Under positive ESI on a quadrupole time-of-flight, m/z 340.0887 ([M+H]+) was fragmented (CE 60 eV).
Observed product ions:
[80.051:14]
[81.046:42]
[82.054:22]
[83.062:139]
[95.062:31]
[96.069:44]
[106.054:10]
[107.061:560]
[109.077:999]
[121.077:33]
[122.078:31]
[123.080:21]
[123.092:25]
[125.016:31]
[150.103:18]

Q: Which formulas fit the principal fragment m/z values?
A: 109.077 C6H9N2+; 107.061 C6H7N2+; 96.069 C5H8N2+; 83.062 C4H7N2+; 81.046 C4H5N2+
Q: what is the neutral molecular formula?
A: C15H18ClN3O2S
Q: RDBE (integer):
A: 8
Q: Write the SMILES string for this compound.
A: S(=O)(=O)(c1c(C)cccc1Cl)N1CCC(c2nccn2C)C1
Q: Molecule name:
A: 2-[1-(2-chloro-6-methylbenzenesulfonyl)pyrrolidin-3-yl]-1-methyl-1H-imidazole
